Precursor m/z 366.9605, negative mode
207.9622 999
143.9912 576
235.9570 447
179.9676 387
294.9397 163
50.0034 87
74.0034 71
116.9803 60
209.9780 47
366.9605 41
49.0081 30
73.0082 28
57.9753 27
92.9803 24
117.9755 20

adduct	[M-H]-
candidate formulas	C15HF5N2O2S (-0.3 ppm), C8H5ClF4N2O8 (+2.0 ppm), C13H6FN2O6PS (+2.6 ppm), C12H8ClF3N2O2S2 (+2.7 ppm), C14H9ClN2O4S2 (-3.9 ppm); 72 CHNOPSFCl formulas within 5 ppm
formula	C14H9ClN2O4S2
smiles	O=C(O)CCn1c(O)c(C2=c3cc(Cl)ccc3=NC2=O)sc1=S
instrument	Orbitrap ID-X, MSn scans merged into one pseudo-MS2
collision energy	merged NCE 20/30/40/60
